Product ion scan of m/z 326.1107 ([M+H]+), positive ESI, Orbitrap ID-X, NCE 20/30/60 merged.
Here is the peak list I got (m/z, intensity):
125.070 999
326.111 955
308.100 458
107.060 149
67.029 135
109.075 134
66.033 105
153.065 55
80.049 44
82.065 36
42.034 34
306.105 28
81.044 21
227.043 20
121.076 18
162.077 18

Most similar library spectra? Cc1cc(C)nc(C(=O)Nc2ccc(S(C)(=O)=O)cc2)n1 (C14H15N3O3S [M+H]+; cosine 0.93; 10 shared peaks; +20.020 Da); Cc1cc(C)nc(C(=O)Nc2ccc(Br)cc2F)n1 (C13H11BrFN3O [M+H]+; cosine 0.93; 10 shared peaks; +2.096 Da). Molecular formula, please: C15H14F3N3O2. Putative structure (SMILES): COc1ccc(C(F)(F)F)cc1NC(=O)c1nc(C)cc(C)n1.
